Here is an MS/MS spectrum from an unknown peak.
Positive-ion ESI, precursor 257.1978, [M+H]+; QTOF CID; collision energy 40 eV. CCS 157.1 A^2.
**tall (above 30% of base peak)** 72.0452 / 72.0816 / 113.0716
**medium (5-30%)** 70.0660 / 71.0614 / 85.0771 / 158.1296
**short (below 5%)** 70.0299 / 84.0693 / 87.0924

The [M+H]+ assignment implies a neutral mass of 257.1978 - 1.0073 = 256.1905 Da.
Tolerance 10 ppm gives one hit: C12H24N4O2, mass error +2.3 ppm, RDBE 3.
Taking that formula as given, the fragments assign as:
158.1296 C7H16N3O+, loss of C5H9NO
113.0716 C5H9N2O+, loss of C7H16N2O
85.0771 C4H9N2+, loss of C8H16N2O2
72.0816 C4H10N+, loss of C8H15N3O2; valine immonium
72.0452 C3H6NO+, loss of C9H19N3O
71.0614 C3H7N2+, loss of C9H18N2O2
70.0660 C4H8N+, loss of C8H17N3O2
Observed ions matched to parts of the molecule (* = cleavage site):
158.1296 *N1CCN(C(=O)N(C)C)CC1
85.0771 *N1CCN(*)CC1
72.0816 *C(N)C(C)C
72.0452 *C(=O)N(C)C
What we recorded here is 4-[(2S)-2-amino-3-methylbutanoyl]-N,N-dimethylpiperazine-1-carboxamide, with formula C12H24N4O2 and SMILES CC(C)C(N)C(=O)N1CCN(C(=O)N(C)C)CC1.
